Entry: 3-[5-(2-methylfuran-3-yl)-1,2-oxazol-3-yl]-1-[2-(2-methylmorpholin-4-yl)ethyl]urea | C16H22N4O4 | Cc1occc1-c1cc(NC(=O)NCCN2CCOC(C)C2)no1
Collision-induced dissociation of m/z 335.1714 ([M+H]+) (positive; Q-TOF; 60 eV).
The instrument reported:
92.0502 ... 20 <C6H6N+>
109.0295 ... 100
120.0451 ... 60 <C7H6NO+>
124.0515 ... 38 <C5H6N3O+>
127.0874 ... 23 <C6H11N2O+>
128.1077 ... 53 <C7H14NO+>
135.0559 ... 48 <C7H7N2O+>
171.1138 ... 45 <C8H15N2O2+>
